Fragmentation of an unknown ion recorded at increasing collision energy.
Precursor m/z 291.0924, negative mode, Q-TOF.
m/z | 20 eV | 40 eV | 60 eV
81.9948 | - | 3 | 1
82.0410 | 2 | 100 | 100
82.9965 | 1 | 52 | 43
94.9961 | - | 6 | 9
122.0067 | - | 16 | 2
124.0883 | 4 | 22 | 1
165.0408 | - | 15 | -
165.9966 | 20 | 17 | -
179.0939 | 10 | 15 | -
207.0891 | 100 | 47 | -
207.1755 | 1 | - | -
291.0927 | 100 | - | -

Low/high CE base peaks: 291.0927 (C13H15N4O2S-) / 82.0410 (C3H4N3-).
1. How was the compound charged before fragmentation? [M-H]-
2. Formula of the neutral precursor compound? C13H16N4O2S
3. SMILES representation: CC(C)n1nccc1NC(=O)CNC(=O)c1cccs1
